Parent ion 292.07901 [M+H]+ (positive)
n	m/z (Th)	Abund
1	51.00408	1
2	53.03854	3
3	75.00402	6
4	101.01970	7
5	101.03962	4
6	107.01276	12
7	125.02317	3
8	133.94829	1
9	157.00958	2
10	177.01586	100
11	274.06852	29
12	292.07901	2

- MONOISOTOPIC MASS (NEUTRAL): 291.0718
- Which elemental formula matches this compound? C12H12F3NO4
- Looking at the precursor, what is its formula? C12H13F3NO4+
- Resolved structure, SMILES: FC(F)(F)c1coc(C)c1C(=O)NCC1(C(=O)O)CC1
- Instrument: Orbitrap ID-X, MSn scans merged into one pseudo-MS2
- Which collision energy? NCE 15/20/40/60 merged
